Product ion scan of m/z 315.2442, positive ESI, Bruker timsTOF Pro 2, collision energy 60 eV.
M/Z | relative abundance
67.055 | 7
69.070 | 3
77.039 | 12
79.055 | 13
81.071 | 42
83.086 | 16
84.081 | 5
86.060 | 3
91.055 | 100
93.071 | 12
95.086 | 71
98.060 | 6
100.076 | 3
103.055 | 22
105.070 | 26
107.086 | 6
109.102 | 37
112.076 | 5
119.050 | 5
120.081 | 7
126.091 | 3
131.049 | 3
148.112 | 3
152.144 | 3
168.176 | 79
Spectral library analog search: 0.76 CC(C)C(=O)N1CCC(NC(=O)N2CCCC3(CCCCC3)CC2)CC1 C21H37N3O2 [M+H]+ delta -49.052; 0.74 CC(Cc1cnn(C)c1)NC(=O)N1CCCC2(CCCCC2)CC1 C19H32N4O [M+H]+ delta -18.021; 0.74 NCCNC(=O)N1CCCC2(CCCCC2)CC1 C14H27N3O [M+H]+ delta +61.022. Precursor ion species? [M+H]+. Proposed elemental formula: C20H30N2O. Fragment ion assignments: 168.176 C11H22N+; 95.086 C7H11+; 91.055 C7H7+. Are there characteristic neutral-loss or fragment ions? 91.055 = benzyl/tropylium, 77.039 = phenyl. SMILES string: NCC(C(=O)N1CCCC(C2CCCCC2)C1)c1ccccc1.
